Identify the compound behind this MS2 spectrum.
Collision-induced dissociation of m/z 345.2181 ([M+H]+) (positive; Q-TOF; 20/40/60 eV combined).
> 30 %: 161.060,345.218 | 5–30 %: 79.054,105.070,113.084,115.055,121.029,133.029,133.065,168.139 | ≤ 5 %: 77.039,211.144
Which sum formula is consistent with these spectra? C20H28N2O3. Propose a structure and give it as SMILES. C=CCOc1ccccc1C(=O)NC1CC(N2CCOCC2)C1(C)C.
